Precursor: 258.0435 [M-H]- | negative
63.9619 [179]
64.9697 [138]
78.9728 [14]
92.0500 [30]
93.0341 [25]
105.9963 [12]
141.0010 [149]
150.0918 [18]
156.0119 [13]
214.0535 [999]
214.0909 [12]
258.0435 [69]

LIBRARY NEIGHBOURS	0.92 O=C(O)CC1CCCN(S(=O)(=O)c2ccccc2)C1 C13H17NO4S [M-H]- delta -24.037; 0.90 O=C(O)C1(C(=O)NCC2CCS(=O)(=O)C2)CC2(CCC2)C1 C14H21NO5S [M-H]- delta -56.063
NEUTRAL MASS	259.0514
FORMULA	C10H13NO5S
FRAGMENTS	214.0535 C9H12NO3S-, 141.0010 C6H5O2S-, 64.9697 HO2S-, 63.9619 O2S-
SMILES	S(=O)(=O)(NCCOC)c1ccccc1C(=O)O
INSTRUMENT	Orbitrap ID-X
COLLISION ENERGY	stepped or merged NCE 15/20/60
